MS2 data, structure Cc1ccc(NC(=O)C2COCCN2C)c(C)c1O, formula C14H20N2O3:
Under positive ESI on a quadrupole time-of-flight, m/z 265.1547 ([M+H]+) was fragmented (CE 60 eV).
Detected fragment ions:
1) 100.0762 / 100% <C5H10NO+>
2) 70.0661 / 40% <C4H8N+>
3) 72.0818 / 20% <C4H10N+>
4) 85.0531 / 3% <C4H7NO+>
Collision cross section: 161.5
